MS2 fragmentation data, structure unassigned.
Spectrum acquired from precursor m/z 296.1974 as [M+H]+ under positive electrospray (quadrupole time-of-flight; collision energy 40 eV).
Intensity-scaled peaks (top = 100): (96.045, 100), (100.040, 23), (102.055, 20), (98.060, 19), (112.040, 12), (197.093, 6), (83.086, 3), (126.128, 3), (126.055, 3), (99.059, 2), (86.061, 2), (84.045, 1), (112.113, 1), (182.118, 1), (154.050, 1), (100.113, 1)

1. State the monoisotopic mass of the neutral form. 295.1896
2. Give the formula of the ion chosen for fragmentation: C15H26N3O3+
3. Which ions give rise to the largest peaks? 197.093 C9H13N2O3+; 112.040 C5H6NO2+; 102.055 C4H8NO2+; 100.040 C4H6NO2+; 98.060 C5H8NO+; 96.045 C5H6NO+; 83.086 C6H11+
4. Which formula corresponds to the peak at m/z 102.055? C4H8NO2+
5. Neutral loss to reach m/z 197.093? C6H13N
6. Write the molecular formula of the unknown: C15H25N3O3
7. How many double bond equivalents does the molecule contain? 5
8. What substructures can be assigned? amide; tertiary amine; pyrrolidine
9. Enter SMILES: Cc1cnc(COCC(=O)NCCN2CCCC2(C)C)o1
